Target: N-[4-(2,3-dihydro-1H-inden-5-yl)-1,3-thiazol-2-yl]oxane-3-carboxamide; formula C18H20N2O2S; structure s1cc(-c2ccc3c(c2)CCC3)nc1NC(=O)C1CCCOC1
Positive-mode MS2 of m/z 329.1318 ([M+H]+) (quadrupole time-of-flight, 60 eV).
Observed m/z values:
131.0859[16]
141.0703[24]
147.0267[100]
162.0376[16]
175.0576[16]
190.0674[15]
217.0799[55] <C12H13N2S+>
229.0799[16] <C13H13N2S+>
Collision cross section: 183.8
